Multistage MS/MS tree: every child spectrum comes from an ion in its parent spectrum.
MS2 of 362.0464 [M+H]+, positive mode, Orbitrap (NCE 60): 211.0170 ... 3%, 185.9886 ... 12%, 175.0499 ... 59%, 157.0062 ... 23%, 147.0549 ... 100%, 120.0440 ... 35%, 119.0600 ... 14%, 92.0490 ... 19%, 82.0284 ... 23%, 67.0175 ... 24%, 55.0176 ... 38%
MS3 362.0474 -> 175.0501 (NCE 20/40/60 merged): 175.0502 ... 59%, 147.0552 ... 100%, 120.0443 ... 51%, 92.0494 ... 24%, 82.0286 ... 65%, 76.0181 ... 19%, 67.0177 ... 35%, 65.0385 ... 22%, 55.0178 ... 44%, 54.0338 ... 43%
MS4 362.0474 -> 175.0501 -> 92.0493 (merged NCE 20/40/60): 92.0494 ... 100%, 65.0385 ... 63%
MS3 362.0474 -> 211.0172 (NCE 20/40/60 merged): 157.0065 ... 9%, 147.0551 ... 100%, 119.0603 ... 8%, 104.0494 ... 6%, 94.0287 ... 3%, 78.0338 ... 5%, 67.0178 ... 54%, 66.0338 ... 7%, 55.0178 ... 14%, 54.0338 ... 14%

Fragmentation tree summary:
C12H16N3O6S2+ -(C3H9NO4S2)-> C9H7N2O2+
C12H16N3O6S2+ -(C4H9NO3S)-> C8H7N2O3S+
formula: C12H15N3O6S2
smiles: CS(=O)(=O)CCNS(=O)(=O)c1ccc(N2C(=O)CCC2=O)nc1
